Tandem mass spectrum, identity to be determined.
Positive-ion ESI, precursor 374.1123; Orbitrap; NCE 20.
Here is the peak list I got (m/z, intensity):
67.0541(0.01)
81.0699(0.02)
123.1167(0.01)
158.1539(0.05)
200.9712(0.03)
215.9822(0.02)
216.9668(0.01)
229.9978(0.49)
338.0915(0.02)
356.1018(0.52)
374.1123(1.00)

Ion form [M+H]+; neutral M computed as 374.1123 - 1.0073 = 373.1050.
Allowing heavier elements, C17H25BrFNO2 fits at -0.7 ppm (RDBE 5).
Formulas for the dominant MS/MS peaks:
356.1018 C17H24BrFNO+, loss of water (H2O)
229.9978 C9H10BrFN+, loss of C8H16O2
158.1539 C9H20NO+, loss of C8H6BrFO
Possible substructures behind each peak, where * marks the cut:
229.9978 *CNCC(*)c1ccc(F)c(Br)c1
158.1539 *NCC(CO)CC1CCCC1
We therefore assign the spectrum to c1(C(O)CNCC(CO)CC2CCCC2)ccc(F)c(Br)c1, a compound of formula C17H25BrFNO2.
